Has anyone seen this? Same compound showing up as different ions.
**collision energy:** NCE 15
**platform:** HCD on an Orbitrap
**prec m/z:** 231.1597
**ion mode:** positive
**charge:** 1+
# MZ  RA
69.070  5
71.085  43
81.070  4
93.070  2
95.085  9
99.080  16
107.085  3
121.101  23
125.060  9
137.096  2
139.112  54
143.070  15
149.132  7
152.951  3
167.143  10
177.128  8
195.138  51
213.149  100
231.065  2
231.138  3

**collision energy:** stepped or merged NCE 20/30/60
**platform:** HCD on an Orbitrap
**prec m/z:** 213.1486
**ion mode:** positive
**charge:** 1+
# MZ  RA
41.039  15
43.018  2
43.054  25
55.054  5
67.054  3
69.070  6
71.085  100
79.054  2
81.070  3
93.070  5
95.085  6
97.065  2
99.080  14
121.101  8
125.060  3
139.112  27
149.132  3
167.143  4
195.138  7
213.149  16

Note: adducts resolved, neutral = 230.1524 from 231.1597 as [M+H]+, 230.1519 from 213.1486 as [M+H-H2O]+.
Formula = C12H22O4
Fragments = from the [M+H]+ precursor, 213.149 C12H21O3+, 195.138 C12H19O2+, 139.112 C9H15O+, 121.101 C9H13+, 71.085 C5H11+
Class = Organoheterocyclic compounds / Oxolanes
Smiles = OC(=O)C(C)C1CCC(C(C)C(O)CC)O1
